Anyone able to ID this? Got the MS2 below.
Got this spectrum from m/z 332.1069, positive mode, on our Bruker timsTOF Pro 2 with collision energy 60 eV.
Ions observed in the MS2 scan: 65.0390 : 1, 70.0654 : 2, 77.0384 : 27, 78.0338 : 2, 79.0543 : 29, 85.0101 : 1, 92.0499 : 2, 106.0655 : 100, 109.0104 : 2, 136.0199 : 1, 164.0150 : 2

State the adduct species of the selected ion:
[M+H]+
Computed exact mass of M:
331.0991
What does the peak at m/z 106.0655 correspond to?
C7H8N+
What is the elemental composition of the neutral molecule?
C16H17N3O3S
Predicted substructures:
carboxylic acid, amide, pyridine, pyrrolidine, thiazole
Proposed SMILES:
Cc1cnc(C(=O)N2CCCC2c2nc(C(=O)O)cs2)c(C)c1
